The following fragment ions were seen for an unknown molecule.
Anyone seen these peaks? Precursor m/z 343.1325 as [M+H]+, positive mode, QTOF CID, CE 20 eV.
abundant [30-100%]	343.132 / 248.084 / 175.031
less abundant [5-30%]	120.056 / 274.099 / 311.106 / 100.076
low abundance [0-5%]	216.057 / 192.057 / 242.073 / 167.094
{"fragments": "311.106 C15H12FN6O+, 274.099 C14H13FN3O2+, 248.084 C12H11FN3O2+, 175.031 C9H4FN2O+, 120.056 C6H6N3+", "neutral_losses": "CH4O (methanol) to 311.106", "formula": "C16H15FN6O2", "rdbe": "12", "smiles": "COC1CC(c2ncn[nH]2)N(C(=O)c2cc3nccnc3cc2F)C1"}
